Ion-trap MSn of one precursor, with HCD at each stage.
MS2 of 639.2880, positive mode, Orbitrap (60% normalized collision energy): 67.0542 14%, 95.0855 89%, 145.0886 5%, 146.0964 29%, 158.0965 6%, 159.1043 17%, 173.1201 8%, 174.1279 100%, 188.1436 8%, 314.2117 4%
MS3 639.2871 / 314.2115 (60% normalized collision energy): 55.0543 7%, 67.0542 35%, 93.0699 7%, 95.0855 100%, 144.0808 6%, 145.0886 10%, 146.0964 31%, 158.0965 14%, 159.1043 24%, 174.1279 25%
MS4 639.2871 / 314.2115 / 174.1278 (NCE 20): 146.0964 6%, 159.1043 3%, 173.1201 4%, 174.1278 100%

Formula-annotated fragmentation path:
C31H37F6N6O2+, minus C11H9F6N5 gives C20H28NO2+, minus C8H12O2 gives C12H16N+
ADDUCT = [M+H]+
FORMULA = C31H36F6N6O2
NAME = Evacetrapib
SMILES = Cc1cc(C)c2c(c1)C(N(Cc1cc(C(F)(F)F)cc(C(F)(F)F)c1)c1nnn(C)n1)CCCN2CC1CCC(C(=O)O)CC1
